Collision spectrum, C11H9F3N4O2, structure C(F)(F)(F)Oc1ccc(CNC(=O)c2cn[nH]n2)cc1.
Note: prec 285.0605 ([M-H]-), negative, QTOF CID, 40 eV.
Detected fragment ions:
above 30% of base peak | 84.9907 [CF3O-]
5-30% | 68.0254 [C2H2N3-]; 102.0346 [C7H4N-]; 215.0431
below 5% | 96.0195 [C3H2N3O-]; 161.0311; 285.0605 [C11H8F3N4O2-]
CCS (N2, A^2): 164.5
